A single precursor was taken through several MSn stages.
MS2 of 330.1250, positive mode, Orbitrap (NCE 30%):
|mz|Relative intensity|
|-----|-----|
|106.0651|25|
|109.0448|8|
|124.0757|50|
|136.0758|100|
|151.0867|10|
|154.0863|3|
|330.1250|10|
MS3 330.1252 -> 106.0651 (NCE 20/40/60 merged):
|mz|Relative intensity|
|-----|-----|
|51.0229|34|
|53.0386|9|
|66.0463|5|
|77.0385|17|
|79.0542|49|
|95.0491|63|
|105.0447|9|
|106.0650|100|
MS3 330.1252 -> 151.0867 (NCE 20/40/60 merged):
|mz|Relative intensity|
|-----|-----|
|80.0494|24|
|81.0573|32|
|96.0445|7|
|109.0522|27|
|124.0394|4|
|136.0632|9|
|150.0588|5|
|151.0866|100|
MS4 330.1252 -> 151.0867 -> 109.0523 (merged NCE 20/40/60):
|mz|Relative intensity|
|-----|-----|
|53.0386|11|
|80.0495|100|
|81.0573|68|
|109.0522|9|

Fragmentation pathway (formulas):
C17H17FN3O3+ -(C10H9FN2O3)-> C7H8N+
1. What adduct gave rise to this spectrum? [M+H]+
2. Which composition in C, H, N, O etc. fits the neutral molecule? C17H16FN3O3
3. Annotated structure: COc1ccc(C)nc1Cn1c(Cc2ccc(F)cc2)noc1=O
